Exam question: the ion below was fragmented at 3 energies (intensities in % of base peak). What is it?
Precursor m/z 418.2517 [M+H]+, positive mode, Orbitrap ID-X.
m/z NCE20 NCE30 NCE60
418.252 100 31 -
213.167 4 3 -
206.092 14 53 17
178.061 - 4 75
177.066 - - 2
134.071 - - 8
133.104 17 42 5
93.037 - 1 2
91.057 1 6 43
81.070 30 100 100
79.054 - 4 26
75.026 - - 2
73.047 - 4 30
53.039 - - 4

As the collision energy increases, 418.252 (C22H36N3O3Si+) gives way to 81.070 (C6H9+) as the dominant ion.
{"formula": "C22H35N3O3Si", "smiles": "CCOC(=O)c1ccc2c(c1)nc(N)n2C1CCC(O[Si](C)(C)C(C)(C)C)CC1"}
